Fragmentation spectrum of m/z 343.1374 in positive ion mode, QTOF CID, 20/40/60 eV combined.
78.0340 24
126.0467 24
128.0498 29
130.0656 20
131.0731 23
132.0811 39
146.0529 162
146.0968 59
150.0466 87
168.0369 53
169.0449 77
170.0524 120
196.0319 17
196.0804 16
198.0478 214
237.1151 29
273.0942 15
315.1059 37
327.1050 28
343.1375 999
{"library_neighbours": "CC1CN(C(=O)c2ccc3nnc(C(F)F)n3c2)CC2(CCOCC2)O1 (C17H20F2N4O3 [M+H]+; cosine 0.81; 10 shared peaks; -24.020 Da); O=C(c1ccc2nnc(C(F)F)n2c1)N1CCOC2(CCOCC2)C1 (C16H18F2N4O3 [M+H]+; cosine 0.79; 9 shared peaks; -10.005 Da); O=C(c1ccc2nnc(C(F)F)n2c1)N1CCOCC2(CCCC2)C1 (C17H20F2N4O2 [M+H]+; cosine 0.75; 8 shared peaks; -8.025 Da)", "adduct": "[M+H]+", "formula": "C18H16F2N4O", "smiles": "CC1CCN(C(=O)c2ccc3nnc(C(F)F)n3c2)c2ccccc21", "name": "1-[3-(difluoromethyl)-[1,2,4]triazolo[4,3-a]pyridine-6-carbonyl]-4-methyl-1,2,3,4-tetrahydroquinoline"}
